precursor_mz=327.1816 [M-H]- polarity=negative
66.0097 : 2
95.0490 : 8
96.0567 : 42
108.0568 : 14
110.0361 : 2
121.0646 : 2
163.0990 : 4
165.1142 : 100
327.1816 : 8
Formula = C18H24N4O2
Precursor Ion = C18H23N4O2-
Smiles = COc1ccc(CCC(=O)N2CCCC(c3n[nH]c(C)n3)C2)cc1
Name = 3-(4-METHOXYPHENYL)-1-[3-(5-METHYL-4H-1,2,4-TRIAZOL-3-YL)PIPERIDIN-1-YL]PROPAN-1-ONE
Instrument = Orbitrap ID-X, MSn scans merged into one pseudo-MS2
Collision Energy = merged NCE 20/30/40/60
